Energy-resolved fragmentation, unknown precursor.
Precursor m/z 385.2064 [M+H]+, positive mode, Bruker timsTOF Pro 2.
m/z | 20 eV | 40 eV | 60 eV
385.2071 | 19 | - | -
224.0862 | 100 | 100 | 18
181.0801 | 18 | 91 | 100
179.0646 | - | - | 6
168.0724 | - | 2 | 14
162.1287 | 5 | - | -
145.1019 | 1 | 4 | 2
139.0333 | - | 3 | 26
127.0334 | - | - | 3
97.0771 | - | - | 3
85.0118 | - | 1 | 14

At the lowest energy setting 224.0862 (C10H14N3OS+) is the base peak; at the highest, 181.0801 (C9H13N2S+) is.
Formula	C21H28N4OS
Smiles	Cc1ccc(CC2CN(C(=O)NCCc3csc(N4CCCC4)n3)C2)cc1
